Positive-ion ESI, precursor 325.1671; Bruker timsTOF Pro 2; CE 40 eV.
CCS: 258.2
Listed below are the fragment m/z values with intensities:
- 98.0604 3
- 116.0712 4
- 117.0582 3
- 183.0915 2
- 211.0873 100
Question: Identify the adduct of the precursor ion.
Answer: [M+H]+
Question: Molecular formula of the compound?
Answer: C18H20N4O2
Question: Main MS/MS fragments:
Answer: 211.0873 C13H11N2O+
Question: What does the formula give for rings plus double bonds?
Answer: 11
Question: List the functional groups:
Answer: amide, benzene ring, pyrazole
Question: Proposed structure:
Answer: NC(=O)CC1CN(C(=O)c2nn(-c3ccccc3)c3c2CCC3)C1
